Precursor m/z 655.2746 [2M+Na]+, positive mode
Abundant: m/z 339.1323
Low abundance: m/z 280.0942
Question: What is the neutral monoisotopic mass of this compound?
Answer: 316.1423
Question: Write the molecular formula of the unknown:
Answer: C17H20N2O4
Question: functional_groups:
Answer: amide; alcohol; benzene ring; piperidine; furan
Question: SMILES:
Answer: Cc1c(C(=O)N2CCCC(O)(CC(N)=O)C2)oc2ccccc12
Question: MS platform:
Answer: Bruker timsTOF Pro 2
Question: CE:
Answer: 40 eV
Question: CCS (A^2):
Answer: 243.5
